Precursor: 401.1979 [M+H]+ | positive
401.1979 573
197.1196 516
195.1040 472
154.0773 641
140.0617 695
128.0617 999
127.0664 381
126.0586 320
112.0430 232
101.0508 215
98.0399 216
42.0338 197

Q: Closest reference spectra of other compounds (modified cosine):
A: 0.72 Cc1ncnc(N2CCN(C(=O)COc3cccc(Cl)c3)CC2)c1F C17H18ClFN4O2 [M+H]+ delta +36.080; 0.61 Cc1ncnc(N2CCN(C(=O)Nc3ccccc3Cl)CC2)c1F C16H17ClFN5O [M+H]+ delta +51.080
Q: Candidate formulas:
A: C21H25FN4O3 (-1.1 ppm), C24H24N4O2 (+1.7 ppm), C18H31F3O4S (+2.8 ppm), C19H25ClN8 (+3.9 ppm), C14H30F2N6OS2 (+3.9 ppm); 47 CHNOPSFCl formulas within 5 ppm
Q: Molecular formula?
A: C21H25FN4O3
Q: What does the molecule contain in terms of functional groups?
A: amide, benzene ring, piperazine, pyrimidine, aryl fluoride
Q: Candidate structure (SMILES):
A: Cc1ncnc(N2CCN(C(=O)COc3cccc4c3OC(C)(C)C4)CC2)c1F
Q: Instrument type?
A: Orbitrap ID-X, MSn scans merged into one pseudo-MS2
Q: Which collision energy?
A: NCE 15/20/40/45/60 merged
